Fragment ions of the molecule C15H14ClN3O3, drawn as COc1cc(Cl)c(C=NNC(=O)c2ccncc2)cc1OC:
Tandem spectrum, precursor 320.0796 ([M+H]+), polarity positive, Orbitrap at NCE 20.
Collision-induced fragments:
DOMINANT [above 30% of base peak]: 320.0793
INTERMEDIATE [5-30%]: 80.0493	123.0550	198.0315
MINOR [below 5%]: 121.0395	284.1031
